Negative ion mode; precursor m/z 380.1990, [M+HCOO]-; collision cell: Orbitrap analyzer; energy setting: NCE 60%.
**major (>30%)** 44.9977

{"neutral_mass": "335.2009", "formula": "C18H26FN3O2", "rdbe": "7", "smiles": "c1(CN2CC(CNC(=O)NC(CC)CC)CC2=O)ccc(F)cc1"}
